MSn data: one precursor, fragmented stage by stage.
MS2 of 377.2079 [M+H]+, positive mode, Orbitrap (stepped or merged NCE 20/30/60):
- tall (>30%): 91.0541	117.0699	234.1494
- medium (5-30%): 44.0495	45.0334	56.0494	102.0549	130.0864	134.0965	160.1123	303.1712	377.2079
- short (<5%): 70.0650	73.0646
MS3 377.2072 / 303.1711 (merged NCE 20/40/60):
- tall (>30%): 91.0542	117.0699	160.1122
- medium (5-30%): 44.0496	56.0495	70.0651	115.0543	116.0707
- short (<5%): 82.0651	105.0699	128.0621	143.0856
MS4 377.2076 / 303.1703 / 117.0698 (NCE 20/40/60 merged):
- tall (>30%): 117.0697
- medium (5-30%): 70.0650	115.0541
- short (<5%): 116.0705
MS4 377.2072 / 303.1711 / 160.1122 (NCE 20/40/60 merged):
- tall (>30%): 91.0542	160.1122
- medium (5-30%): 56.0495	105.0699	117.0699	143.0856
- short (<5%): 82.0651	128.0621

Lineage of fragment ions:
C20H29N2O5+, minus C3H6O2 gives C17H23N2O3+, minus C8H14N2O3 gives C9H9+
C20H29N2O5+, minus C3H6O2 gives C17H23N2O3+, minus C6H9NO3 gives C11H14N+
Formula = C20H28N2O5
Smiles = CCOC(=O)C(CCc1ccccc1)NC(C)C(=O)N1CCCC1C(=O)O
Name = enalapril
